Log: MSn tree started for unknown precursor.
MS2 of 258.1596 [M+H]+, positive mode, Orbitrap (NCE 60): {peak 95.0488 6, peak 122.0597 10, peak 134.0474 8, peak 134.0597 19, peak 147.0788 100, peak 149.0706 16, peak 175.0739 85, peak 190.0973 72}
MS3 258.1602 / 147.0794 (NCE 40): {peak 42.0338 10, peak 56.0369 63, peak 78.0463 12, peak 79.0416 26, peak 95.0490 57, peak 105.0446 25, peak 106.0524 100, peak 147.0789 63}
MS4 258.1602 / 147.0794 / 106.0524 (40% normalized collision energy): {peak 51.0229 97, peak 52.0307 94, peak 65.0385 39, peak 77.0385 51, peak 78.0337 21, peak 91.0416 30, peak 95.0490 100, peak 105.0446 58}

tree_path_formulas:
C15H20N3O+, minus C7H11O gives C8H9N3+, minus C2H3N gives C6H6N2+
Elemental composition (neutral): C15H19N3O. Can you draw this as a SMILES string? COc1ccc(-c2nc(C)nn2C2CCCC2)cc1.
